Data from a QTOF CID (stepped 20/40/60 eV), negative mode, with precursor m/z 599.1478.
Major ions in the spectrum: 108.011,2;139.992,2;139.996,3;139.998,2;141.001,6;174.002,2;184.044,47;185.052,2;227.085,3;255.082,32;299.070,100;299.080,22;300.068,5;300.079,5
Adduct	[2M-H]-
Formula	C12H16N2O5S
Rdbe	6
Groups	carboxylic acid; amide; sulfonamide; benzene ring
Smiles	CC(NC(=O)c1ccc(S(=O)(=O)N(C)C)cc1)C(=O)O
